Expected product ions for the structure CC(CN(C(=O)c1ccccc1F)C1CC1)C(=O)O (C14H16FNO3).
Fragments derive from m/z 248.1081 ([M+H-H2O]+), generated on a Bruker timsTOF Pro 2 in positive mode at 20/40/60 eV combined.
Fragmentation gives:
mz,intensity
69.0338,2
74.0153,3
75.0231,9
95.0296,33
123.0248,100
192.0822,8
248.1079,5
Collision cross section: 148.4
